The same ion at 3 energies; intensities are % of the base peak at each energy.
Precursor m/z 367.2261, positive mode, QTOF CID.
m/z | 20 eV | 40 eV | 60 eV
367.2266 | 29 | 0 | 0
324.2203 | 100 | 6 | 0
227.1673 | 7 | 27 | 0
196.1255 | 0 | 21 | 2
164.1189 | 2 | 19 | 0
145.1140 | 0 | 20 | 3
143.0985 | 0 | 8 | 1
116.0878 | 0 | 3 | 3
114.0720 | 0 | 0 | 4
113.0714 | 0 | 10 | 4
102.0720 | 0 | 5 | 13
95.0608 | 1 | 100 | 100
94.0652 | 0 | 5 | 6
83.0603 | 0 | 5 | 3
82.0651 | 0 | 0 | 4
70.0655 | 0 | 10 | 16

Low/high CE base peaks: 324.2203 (C16H27FN5O+) / 95.0608 (C5H7N2+).
1. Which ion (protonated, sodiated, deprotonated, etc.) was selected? [M+H]+
2. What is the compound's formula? C17H27FN6O2
3. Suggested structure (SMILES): CN(CC1CC(F)CN1Cc1nccn1C)C(=O)C1CCCN1C(N)=O
